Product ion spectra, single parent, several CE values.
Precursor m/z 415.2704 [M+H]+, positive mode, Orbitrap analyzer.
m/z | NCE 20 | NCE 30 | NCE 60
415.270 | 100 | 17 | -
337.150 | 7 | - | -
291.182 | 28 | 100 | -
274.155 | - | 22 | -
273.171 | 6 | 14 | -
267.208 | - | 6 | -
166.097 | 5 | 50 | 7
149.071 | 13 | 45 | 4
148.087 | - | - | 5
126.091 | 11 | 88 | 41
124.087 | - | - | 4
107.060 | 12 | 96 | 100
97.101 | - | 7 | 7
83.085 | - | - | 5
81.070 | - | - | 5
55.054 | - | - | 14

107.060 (C6H7N2+) becomes the base peak at high energy, while 415.270 (C23H35N4O3+) holds that role at low energy.
Question: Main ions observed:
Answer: 291.182 C15H23N4O2+; 274.155 C15H20N3O2+; 273.171 C15H21N4O+; 166.097 C8H12N3O+; 149.071 C8H9N2O+; 126.091 C7H12NO+; 107.060 C6H7N2+; 55.054 C4H7+
Question: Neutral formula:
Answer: C23H34N4O3
Question: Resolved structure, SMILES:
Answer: CC(=O)Nc1ccc(CNC(=O)C2CCC(NC(=O)CC3CCCCC3)CC2)cn1
